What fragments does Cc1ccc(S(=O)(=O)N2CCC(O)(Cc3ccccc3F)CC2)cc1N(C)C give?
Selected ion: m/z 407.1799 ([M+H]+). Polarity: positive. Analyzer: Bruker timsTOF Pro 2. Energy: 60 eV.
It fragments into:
major, > 30 % at m/z 120.0812 [C8H10N+], 134.0969 [C9H12N+], 135.1045 [C9H13N+].
moderate, 5–30 % at m/z 91.0550, 93.0706, 106.0670, 118.0658, 119.0733 [C8H9N+].
